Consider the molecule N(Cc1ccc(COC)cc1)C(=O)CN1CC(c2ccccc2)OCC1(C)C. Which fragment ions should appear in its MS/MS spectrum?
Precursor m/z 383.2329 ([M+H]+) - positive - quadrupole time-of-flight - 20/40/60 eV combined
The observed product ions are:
#m/e,rel. int.,Annotation
77.0387,0.05,C6H5+
79.0544,0.07,C6H7+
91.0544,0.30,C7H7+
103.0546,0.15,C8H7+
105.0701,0.46,C8H9+
115.0543,0.05,C9H7+
117.0577,0.08,C8H7N+
119.0494,0.09,C8H7O+
120.0574,0.07,C8H8O+
130.0656,0.08,C9H8N+
132.0811,0.30,C9H10N+
135.0809,1.00,C9H11O+
204.1388,0.16,C13H18NO+
279.1495,0.10,C18H19N2O+
311.1758,0.22,C19H23N2O2+
383.2342,0.82,C23H31N2O3+
Collision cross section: 203.3
